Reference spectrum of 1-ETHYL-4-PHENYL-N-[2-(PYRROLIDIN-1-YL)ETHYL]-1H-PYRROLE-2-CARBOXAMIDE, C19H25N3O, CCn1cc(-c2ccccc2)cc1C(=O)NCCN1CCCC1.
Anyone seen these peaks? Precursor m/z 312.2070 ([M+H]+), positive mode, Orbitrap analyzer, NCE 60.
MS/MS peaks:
TALL:
198.091 241.133
MEDIUM:
170.096 98.096 197.107 143.085 141.102 162.102 170.060
SHORT:
153.070 112.112 128.062 142.065 99.055
